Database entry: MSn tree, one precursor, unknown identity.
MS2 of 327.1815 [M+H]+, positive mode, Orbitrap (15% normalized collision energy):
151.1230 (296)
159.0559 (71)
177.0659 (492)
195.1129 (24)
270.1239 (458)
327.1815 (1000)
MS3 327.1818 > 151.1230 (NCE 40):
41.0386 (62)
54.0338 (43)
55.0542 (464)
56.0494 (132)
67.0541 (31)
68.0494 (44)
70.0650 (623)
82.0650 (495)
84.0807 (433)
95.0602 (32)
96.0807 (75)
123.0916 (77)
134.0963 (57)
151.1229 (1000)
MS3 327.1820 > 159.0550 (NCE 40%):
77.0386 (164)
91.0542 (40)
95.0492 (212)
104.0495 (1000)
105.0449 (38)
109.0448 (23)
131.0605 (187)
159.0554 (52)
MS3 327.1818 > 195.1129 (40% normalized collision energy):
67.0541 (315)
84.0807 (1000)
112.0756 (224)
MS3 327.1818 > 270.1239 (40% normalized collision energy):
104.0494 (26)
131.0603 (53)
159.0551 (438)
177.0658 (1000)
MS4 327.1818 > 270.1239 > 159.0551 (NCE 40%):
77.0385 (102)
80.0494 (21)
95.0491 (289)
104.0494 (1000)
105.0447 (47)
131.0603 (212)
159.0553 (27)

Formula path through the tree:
C18H23N4O2+ -(C9H8N2O2)-> C9H15N2+
C18H23N4O2+ -(C9H16N2O)-> C9H7N2O+
C18H23N4O2+ -(C8H8N2)-> C10H15N2O2+
C18H23N4O2+ -(C3H7N)-> C15H16N3O2+ -(C6H9NO)-> C9H7N2O+
FORMULA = C18H22N4O2
SMILES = Cc1cc(C(=O)N2CCCC(C(=O)NC3CC3)C2)c2[nH]ncc2c1
